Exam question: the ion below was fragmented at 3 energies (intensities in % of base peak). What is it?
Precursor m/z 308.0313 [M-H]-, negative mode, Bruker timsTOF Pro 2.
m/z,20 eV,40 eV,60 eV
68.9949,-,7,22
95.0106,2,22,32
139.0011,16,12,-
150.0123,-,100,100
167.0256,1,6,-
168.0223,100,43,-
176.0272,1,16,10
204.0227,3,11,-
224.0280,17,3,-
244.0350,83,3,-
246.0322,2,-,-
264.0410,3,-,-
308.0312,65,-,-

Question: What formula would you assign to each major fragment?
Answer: 244.0350 C11H9ClF2NO-, 224.0280 C11H8ClFNO-, 204.0227 C11H7ClNO-, 176.0272 C10H7ClN-, 168.0223 C8H7ClNO-, 139.0011 C4H2F3O2-, 95.0106 C3H2F3-, 68.9949 CF3-
Question: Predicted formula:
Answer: C12H11ClF3NO3
Question: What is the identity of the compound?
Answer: 3-[(3-chloro-4-methylphenyl)formamido]-4,4,4-trifluorobutanoic acid
Question: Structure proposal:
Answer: Cc1ccc(C(=O)NC(CC(=O)O)C(F)(F)F)cc1Cl
